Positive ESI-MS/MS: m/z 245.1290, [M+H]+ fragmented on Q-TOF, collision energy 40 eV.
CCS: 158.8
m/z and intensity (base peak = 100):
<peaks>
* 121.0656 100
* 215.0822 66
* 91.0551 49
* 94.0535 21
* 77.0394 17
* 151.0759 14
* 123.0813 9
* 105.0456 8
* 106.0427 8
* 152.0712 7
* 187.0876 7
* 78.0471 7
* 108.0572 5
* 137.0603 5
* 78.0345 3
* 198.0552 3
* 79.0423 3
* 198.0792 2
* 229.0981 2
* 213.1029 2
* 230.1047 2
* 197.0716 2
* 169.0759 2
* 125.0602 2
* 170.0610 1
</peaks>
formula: C14H16N2O2
smiles: O(C)c1ccc(OC)cc1CNc1cccnc1
